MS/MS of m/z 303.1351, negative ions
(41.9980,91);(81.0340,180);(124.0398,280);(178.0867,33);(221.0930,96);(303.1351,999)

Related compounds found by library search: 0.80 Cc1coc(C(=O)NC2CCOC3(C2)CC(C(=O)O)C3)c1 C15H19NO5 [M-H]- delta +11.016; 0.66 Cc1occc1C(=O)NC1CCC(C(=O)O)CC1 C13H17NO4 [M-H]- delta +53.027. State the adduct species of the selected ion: [M-H]-. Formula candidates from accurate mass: C16H20N2O4 (+0.2 ppm), C8H22ClFN6O3 (-0.7 ppm), C13H21FN2O5 (-3.5 ppm), C11H20F4N2O3 (+4.5 ppm), C17H21FN2S (+4.7 ppm); 16 CHNOPSFCl formulas within 5 ppm. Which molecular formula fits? C16H20N2O4. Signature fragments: 41.9980 = cyanate. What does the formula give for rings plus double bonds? 8. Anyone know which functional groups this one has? amide, furan. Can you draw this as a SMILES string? Cc1occc1C(=O)NCCCCNC(=O)c1ccoc1C. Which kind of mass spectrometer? Orbitrap ID-X. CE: NCE 20.
